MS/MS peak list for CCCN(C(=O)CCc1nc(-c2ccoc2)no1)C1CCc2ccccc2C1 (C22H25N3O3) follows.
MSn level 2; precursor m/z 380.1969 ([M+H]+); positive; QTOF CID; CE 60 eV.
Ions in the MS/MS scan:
30-100%:
91.055, 131.086
5-30%:
100.040, 115.055, 116.063, 129.071
0-5%:
82.029, 103.055, 107.061, 109.040, 114.092, 120.045, 128.063
CCS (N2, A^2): 197.5
